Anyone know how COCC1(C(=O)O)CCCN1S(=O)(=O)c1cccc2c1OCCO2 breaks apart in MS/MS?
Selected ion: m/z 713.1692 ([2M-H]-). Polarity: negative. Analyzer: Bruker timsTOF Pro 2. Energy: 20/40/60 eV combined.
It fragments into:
[
* 135.045, 11 = C8H7O2-
* 150.033, 4
* 197.998, 4 = C8H6O4S-
* 199.008, 51 = C8H7O4S-
* 280.066, 15 = C13H14NO4S-
* 356.082, 100 = C15H18NO7S-
]
CCS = 241.7
